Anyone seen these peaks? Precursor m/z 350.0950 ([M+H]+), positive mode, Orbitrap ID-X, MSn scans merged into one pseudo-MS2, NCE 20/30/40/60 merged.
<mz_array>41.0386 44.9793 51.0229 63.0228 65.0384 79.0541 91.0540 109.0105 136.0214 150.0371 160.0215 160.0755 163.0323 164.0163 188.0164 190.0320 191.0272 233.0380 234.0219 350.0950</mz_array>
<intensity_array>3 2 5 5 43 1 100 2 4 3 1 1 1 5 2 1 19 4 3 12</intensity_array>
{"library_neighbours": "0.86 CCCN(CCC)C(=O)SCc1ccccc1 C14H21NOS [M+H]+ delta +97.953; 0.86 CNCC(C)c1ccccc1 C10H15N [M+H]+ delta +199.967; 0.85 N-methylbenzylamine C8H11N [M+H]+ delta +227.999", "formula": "C19H15N3O2S", "fragments": "191.0272 C9H7N2OS+, 136.0214 C7H6NS+, 91.0540 C7H7+", "smiles": "Cc1cccc2sc(N(Cc3ccccc3)C(=O)c3ccno3)nc12"}
